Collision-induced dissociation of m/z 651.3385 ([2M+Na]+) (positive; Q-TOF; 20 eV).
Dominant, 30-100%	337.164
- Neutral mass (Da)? 314.1743
- What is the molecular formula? C17H22N4O2
- Interpreted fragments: 337.164 C17H22N4NaO2+
